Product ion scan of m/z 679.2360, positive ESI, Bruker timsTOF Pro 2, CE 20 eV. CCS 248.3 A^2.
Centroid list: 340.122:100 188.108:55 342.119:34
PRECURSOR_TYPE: [2M+H]+
Monoisotopic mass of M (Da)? 339.1138
From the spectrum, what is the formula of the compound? C19H18ClN3O
Which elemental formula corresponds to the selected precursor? C38H37Cl2N6O2+
Exercise: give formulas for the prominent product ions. 188.108 C12H14NO+
Molecular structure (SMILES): N#Cc1ccc(Cl)cc1NCc1ccc(CN2CCCC2=O)cc1
